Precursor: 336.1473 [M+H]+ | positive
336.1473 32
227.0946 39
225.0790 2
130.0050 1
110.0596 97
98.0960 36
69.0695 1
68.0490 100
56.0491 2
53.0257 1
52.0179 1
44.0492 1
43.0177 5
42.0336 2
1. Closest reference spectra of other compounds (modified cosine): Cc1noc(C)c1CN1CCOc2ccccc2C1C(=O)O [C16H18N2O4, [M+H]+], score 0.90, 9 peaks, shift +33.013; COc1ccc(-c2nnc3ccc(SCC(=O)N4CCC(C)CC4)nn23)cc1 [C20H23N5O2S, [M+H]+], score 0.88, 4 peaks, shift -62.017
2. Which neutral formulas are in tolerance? C17H22ClN3O2 (-0.1 ppm), C14H25NO6S (-0.7 ppm), C11H23F2NO8 (+2.5 ppm), C10H19ClFN9O (+4.5 ppm); 22 CHNOPSFCl formulas within 5 ppm
3. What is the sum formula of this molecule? C17H22ClN3O2
4. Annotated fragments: 227.0946 C11H16ClN2O+; 110.0596 C6H8NO+; 98.0960 C6H12N+; 68.0490 C4H6N+; 43.0177 C2H3O+
5. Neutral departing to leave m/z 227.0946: C6H7NO
6. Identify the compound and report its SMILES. Cc1noc(C)c1CN1CCC(COc2ccncc2Cl)CC1
7. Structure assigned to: 3-chloro-4-({1-[(3,5-dimethyl-1,2-oxazol-4-yl)methyl]piperidin-4-yl}methoxy)pyridine
8. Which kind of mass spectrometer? Orbitrap ID-X
9. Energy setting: NCE 20/30/60 merged
